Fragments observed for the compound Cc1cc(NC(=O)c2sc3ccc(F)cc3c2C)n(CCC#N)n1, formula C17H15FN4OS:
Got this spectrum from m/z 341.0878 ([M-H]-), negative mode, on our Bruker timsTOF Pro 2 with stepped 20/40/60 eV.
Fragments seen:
(119.0302,2.1)
(122.0357,75.3) [C5H4N3O-]
(145.0116,2.3) [C9H5S-]
(164.0103,7.5) [C9H5FS-]
(165.0181,39.3) [C9H6FS-]
(288.0614,100.0) [C14H11FN3OS-]
(341.0888,15.0) [C17H14FN4OS-]
Ion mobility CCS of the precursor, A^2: 181.0
